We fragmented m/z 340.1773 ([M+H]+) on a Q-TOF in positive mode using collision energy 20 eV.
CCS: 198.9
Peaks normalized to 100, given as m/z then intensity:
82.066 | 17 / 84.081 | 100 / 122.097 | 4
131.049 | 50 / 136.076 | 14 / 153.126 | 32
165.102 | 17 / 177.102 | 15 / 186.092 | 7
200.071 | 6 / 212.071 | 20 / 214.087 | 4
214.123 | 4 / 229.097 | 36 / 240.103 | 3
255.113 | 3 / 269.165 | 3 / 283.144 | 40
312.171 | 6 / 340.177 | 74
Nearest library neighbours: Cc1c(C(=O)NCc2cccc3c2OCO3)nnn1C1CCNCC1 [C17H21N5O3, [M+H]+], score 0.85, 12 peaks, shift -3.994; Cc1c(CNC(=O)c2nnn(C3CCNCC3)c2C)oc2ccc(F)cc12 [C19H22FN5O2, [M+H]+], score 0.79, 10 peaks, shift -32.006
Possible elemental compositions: C18H21N5O2 (+1.5 ppm), C18H29NOS2 (+2.9 ppm), C17H26ClN3O2 (-3.9 ppm), C13H22ClN9 (+4.0 ppm); 34 CHNOPSFCl formulas within 10 ppm
Deduce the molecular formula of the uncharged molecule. C18H21N5O2
Write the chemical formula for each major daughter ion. 131.049 C9H7O+, 84.081 C5H10N+, 82.066 C5H8N+
Which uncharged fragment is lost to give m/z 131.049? C9H15N5O
Which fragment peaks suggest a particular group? 84.081 = tetrahydropyridinium (piperidine type)
Canonical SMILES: Cc1c(C(=O)NCc2cc3ccccc3o2)nnn1C1CCNCC1
What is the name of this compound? N-[(1-benzofuran-2-yl)methyl]-5-methyl-1-(piperidin-4-yl)-1H-1,2,3-triazole-4-carboxamide
